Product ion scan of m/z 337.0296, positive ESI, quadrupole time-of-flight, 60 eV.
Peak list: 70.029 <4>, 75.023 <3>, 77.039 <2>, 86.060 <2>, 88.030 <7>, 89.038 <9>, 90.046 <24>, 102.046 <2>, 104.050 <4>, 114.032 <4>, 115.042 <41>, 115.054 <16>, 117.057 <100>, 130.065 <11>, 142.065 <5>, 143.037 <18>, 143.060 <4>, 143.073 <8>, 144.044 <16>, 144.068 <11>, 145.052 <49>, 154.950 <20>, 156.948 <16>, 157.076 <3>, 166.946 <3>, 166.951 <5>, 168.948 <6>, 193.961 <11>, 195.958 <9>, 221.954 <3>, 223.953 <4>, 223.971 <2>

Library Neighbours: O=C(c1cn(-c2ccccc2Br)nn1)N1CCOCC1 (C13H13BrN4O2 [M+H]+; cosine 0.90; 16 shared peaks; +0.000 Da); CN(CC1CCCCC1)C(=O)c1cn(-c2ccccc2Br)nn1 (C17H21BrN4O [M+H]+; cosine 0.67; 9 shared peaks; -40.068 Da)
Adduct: [M+H]+
Formula: C13H13BrN4O2
Rdbe: 9
Smiles: O=C(c1cn(-c2cccc(Br)c2)nn1)N1CCOCC1
